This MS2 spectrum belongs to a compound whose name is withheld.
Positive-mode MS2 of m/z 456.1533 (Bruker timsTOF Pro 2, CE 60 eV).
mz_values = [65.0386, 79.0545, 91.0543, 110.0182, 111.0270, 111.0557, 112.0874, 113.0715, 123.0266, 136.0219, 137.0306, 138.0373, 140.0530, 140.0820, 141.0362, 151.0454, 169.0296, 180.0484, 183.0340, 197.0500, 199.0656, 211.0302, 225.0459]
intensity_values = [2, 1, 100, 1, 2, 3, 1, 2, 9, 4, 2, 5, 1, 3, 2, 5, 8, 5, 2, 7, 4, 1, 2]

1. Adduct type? [M+H]+
2. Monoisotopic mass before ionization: 455.1450
3. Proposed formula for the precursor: C22H26N5O2S2+
4. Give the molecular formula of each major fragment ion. 197.0500 C7H9N4OS+; 123.0266 C7H7S+; 91.0543 C7H7+
5. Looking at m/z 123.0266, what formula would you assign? C7H7S+
6. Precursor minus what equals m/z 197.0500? C15H17NOS
7. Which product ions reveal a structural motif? 91.0543 = benzyl/tropylium
8. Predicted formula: C22H25N5O2S2
9. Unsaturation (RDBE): 13
10. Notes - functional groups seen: amide; thioether; benzene ring; morpholine; thiophene
11. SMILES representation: O=C(CSc1nnc(N2CCOCC2)n1Cc1ccccc1)N1CCc2sccc2C1
